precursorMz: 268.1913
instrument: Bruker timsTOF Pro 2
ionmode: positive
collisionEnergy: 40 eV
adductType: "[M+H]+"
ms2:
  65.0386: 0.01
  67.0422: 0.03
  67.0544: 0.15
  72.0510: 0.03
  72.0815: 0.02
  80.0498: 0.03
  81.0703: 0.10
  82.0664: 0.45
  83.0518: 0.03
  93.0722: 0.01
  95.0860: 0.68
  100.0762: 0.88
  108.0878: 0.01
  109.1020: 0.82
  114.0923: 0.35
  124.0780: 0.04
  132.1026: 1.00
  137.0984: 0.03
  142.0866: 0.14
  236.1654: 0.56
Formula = C15H25NO3
Smiles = COCC1CC(O)CN1C(=O)CC1CC2CCC1C2
Name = 2-{bicyclo[2.2.1]heptan-2-yl}-1-[(2S,4R)-4-hydroxy-2-(methoxymethyl)pyrrolidin-1-yl]ethan-1-one
